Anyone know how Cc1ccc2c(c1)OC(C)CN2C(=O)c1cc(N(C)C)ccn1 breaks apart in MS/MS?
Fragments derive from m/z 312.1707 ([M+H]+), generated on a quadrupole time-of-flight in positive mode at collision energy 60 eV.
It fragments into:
mz_values = [77.0396, 78.0346, 79.0423, 80.0374, 80.0497, 81.0577, 92.0499, 93.0578, 94.0656, 95.0615, 104.0500, 105.0452, 106.0533, 119.0609, 121.0766, 134.0605];
intensity_values = [5, 6, 37, 6, 14, 16, 13, 19, 29, 16, 8, 15, 75, 8, 100, 14];
label = ["C6H5+", "C5H4N+", "C5H5N+", "", "C5H6N+", "", "C6H6N+", "C6H7N+", "C6H8N+", "", "C7H6N+", "C6H5N2+", "C6H6N2+", "C7H7N2+", "C7H9N2+", "C8H8NO+"]
